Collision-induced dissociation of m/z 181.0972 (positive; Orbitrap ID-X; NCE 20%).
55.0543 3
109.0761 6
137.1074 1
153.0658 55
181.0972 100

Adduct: [M+H]+
Neutral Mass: 180.0899
Formula: C9H12N2O2
Precursor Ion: C9H13N2O2+
Fragments: 153.0658 C7H9N2O2+, 109.0761 C6H9N2+
Neutral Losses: C2H4 (ethylene) to 153.0658
Groups: carboxylic acid; pyrazole
Smiles: Cn1ncc(C(=O)O)c1C1CCC1
Name: 5-Cyclobutyl-1-methyl-1H-pyrazole-4-carboxylic acid
